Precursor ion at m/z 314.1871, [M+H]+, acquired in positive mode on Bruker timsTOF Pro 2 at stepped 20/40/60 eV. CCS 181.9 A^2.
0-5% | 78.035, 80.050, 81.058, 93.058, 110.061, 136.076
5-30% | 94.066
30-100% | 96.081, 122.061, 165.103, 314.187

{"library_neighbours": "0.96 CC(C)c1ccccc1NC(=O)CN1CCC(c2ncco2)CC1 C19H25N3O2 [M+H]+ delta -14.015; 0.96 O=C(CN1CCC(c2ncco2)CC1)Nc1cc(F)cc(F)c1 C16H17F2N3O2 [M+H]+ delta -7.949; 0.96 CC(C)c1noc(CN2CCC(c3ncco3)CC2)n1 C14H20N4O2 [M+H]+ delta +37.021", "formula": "C18H23N3O2", "rdbe": "9", "groups": "amide; tertiary amine; benzene ring; piperidine", "smiles": "CCc1ccc(NC(=O)CN2CCC(c3ncco3)CC2)cc1", "name": "N-(4-ethylphenyl)-2-[4-(1,3-oxazol-2-yl)piperidin-1-yl]acetamide"}
